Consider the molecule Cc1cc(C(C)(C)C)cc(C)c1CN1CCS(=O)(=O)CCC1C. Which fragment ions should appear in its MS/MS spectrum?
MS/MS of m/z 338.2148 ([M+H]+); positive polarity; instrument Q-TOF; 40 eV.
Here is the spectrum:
# mz;Relative;annotation
119.086;10;C9H11+
121.102;3;C9H13+
133.102;16;
135.118;2;
145.102;6;C11H13+
147.117;6;C11H15+
160.125;14;C12H16+
175.149;100;C13H19+
